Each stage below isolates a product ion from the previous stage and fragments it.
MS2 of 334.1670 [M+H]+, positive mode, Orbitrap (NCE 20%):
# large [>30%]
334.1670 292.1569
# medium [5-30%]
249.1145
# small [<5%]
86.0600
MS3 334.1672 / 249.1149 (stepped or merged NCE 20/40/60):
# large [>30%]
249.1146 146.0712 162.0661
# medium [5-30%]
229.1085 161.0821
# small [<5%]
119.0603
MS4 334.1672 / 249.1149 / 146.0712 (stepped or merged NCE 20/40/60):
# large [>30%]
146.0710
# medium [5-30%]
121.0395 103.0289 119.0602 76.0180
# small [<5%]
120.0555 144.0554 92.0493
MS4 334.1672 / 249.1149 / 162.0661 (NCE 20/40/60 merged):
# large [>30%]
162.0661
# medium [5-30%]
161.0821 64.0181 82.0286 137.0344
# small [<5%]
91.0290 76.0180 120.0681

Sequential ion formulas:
C16H21FN5O2+, minus C4H7NO gives C12H14FN4O+, minus C4H6FNO gives C8H8N3+
- Suggest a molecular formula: C16H20FN5O2
- SMILES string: CC(=O)N1CCN(c2cc(-c3noc(C(C)(C)F)n3)ccn2)CC1
